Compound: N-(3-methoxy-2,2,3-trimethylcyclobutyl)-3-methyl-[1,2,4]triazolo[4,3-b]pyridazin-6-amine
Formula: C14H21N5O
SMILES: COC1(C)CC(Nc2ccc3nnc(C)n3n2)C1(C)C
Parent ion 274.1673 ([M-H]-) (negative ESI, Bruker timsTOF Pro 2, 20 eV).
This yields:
133.0508  0.044 | 148.0623  0.270 | 159.0555  0.588 | 174.0784  0.471 | 215.1310  0.073 | 242.1406  1.000 | 274.1679  0.944
